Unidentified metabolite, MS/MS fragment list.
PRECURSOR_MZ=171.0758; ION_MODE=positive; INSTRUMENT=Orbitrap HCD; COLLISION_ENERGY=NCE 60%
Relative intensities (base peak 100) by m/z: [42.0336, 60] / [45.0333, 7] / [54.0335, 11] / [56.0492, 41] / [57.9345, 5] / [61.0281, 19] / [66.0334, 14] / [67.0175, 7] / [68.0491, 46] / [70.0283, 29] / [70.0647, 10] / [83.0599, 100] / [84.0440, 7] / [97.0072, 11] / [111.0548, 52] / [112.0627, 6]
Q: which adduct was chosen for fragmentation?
[M+H]+
Assign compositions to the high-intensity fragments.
111.0548 C5H7N2O+; 83.0599 C4H7N2+; 61.0281 C2H5O2+
What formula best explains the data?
C7H10N2O3
Suggested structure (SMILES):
COC(C(=O)O)c1cnn(C)c1
Proper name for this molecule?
2-methoxy-2-(1-methyl-1H-pyrazol-4-yl)acetic acid
